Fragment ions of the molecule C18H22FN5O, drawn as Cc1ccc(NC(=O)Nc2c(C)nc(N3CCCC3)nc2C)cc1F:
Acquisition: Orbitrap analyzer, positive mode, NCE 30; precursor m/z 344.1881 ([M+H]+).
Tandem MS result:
<pre>
1) 149.0711=8.3 <C8H9N2O+>
2) 158.0712=8.8 <C9H8N3+>
3) 165.0658=4.6
4) 176.0820=7.6 <C9H10N3O+>
5) 185.1074=4.5
6) 186.1027=100.0
7) 344.1869=34.3 <C18H23FN5O+>
</pre>
